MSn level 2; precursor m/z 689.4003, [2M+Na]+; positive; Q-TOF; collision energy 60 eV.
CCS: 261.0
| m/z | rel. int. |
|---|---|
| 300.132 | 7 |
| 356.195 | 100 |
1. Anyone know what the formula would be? C18H27N3O3
2. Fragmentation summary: 356.195 C18H27N3NaO3+, 300.132 C14H19N3NaO3+
3. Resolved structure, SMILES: CC(C)(C)n1cc(C#N)cc1NC(=O)C(C)OCC1CCCCO1
